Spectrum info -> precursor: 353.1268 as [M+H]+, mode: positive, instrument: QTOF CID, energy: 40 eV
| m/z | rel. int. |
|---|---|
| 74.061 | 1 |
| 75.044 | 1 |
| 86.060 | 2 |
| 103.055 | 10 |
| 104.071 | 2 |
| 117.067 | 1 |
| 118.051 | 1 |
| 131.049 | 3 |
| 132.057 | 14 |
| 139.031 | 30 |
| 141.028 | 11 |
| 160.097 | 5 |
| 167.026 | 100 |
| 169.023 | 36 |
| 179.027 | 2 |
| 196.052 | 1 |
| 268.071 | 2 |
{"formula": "C17H21ClN2O4", "smiles": "CC(C)NC(=O)OC1CN(C(=O)C2CCOc3ccc(Cl)cc32)C1"}
